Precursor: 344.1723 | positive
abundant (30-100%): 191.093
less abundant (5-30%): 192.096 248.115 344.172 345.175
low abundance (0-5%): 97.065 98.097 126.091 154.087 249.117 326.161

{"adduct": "[M+H]+", "formula": "C17H21N5O3", "smiles": "COc1ccccc1-c1nnc(NC(=O)CNC(=O)C2CCCC2)[nH]1", "name": "2-(cyclopentylformamido)-N-[5-(2-methoxyphenyl)-4H-1,2,4-triazol-3-yl]acetamide", "instrument": "Bruker timsTOF Pro 2", "collision_energy": "20 eV", "ccs": "187.8"}
